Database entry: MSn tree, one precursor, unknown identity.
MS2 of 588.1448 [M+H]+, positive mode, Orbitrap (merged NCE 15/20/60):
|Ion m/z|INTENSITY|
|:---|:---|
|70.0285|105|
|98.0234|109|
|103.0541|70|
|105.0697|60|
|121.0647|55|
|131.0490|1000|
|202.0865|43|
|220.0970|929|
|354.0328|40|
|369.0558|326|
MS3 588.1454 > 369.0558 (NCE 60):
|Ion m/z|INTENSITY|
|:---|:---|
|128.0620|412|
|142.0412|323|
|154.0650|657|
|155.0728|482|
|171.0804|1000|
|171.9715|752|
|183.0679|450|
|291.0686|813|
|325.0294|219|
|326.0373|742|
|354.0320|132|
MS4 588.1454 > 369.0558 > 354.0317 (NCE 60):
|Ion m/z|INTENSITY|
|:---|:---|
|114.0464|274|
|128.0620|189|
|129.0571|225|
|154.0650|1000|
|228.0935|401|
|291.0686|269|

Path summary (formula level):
C32H28Cl2N3O4+ -(C12H13NO3)-> C20H15Cl2N2O+ -(CH3)-> C19H12Cl2N2O+
1. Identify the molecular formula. C32H27Cl2N3O4
2. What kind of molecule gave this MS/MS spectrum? Pyrazoles
3. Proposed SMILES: Clc1cc(Cl)cc(-c2cc(-c3ccc4cc(OC)ccc4c3)n(C(C)c3ccc(C(=O)NCCC(=O)O)cc3)n2)c1
